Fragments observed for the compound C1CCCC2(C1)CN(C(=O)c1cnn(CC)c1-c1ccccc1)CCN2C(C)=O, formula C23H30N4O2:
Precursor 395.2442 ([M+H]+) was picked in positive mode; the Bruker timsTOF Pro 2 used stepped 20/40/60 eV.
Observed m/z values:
116.050 3
144.045 8
171.056 47 C10H7N2O+
179.155 10 C11H19N2+
199.087 100 C12H11N2O+
301.166 3 C16H21N4O2+
395.245 12 C23H31N4O2+
CCS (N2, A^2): 195.9
